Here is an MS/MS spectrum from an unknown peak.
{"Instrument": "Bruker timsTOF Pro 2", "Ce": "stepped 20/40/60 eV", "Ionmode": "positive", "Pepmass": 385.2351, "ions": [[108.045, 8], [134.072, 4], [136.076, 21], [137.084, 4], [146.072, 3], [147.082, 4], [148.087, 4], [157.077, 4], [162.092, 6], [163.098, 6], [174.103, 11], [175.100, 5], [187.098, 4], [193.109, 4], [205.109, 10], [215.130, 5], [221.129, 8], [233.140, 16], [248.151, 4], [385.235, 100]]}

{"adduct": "[M+H]+", "formula": "C20H28N6O2", "smiles": "N(Cc1cncc(OCC)c1)C1CCN(c2nc(C(=O)NC)nc(C)c2C)C1", "name": "4-[(3R)-3-{[(5-ethoxypyridin-3-yl)methyl]amino}pyrrolidin-1-yl]-N,5,6-trimethylpyrimidine-2-carboxamide"}
